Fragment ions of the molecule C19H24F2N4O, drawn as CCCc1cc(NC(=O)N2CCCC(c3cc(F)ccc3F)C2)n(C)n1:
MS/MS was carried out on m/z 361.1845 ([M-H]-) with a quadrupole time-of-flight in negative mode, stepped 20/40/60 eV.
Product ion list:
Large (over 30%): m/z 138.1036; 361.1847; 123.0803
Medium (5 to 30%): m/z 127.0366
Small (up to 5%): m/z 136.0887; 94.0408
CCS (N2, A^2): 194.7
